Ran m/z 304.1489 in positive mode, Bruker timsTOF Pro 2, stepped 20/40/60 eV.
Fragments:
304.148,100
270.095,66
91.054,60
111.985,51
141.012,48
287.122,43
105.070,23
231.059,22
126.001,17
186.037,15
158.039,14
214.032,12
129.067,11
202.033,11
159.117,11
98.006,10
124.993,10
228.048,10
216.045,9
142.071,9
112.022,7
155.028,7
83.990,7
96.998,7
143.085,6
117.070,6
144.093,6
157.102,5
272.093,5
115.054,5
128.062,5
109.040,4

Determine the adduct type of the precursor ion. [M+H]+. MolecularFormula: C16H21N3OS. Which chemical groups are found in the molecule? amide; primary amine; benzene ring; thiazole. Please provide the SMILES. CC(C)(CNC(=O)c1csc(CN)n1)Cc1ccccc1.
